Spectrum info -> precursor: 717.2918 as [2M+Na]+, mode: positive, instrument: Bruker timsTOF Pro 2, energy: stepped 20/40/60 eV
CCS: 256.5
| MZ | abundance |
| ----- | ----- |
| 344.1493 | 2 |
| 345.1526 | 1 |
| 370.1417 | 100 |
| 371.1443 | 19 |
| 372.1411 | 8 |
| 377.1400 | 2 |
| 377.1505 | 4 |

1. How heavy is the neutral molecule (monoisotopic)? 347.1515
2. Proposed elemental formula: C14H25N3O5S
3. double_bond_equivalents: 4
